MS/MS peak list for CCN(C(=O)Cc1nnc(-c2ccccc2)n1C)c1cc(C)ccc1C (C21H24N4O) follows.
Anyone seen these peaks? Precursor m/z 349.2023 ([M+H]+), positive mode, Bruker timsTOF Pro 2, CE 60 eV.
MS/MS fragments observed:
m/z|intensidade|atribuição
77.039|17|C6H5+
105.070|25|C8H9+
118.066|92|C8H8N+
120.081|17|C8H10N+
148.076|22|C9H10NO+
172.087|100|C10H10N3+
200.083|60|C11H10N3O+
Collision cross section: 191.1
